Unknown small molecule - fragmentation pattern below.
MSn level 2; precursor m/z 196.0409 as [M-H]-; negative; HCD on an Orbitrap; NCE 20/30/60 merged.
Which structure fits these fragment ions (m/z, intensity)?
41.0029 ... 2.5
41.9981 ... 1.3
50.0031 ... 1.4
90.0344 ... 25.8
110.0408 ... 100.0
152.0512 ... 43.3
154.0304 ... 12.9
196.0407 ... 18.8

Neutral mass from [M-H]-: 196.0409 + 1.0073 = 197.0482 Da.
Accurate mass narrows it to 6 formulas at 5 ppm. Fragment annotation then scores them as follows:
C5H7N7S -1.0 ppm, 1%
C4H9ClFN5O +1.1 ppm, 16%
C7H10F3NS -2.2 ppm, 54%
C12H7NO2 +2.5 ppm, 17%
C9H8FNO3 -3.3 ppm, 100%
With C9H8FNO3, the peak at m/z 152.0512 becomes C8H7FNO-; with C7H10F3NS it stays unassigned.
Assigned: C9H8FNO3; ppm error -3.3; rings + double bonds 6.
MS2 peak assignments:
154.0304 C7H5FNO2-, loss of ketene (C2H2O)
152.0512 C8H7FNO-, loss of carbon dioxide (CO2)
110.0408 C6H5FN-, loss of C3H2O3
90.0344 C6H4N-, loss of C3H3FO3
Pieces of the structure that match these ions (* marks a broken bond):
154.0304 *Nc1cc(F)ccc1C(=O)O
152.0512 *c1ccc(F)cc1NC(C)=O
110.0408 *Nc1cc(F)ccc1*
Thus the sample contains 2-Acetamido-4-fluorobenzoic acid (C9H8FNO3), drawn as CC(=O)Nc1cc(F)ccc1C(=O)O.
